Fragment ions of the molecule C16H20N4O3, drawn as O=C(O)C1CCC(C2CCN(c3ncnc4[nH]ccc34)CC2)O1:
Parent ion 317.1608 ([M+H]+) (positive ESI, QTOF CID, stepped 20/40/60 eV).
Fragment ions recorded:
big peaks, above 30% of base peak at m/z 147.067 [C7H7N4+], 317.160 [C16H21N4O3+].
mid-size peaks, 5-30% at m/z 118.040 [C6H4N3+], 161.082 [C8H9N4+], 271.155 [C15H19N4O+], 289.166 [C15H21N4O2+].
small peaks, below 5% at m/z 135.067 [C6H7N4+], 173.082 [C9H9N4+], 243.160 [C14H19N4+].
Ion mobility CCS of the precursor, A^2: 167.6
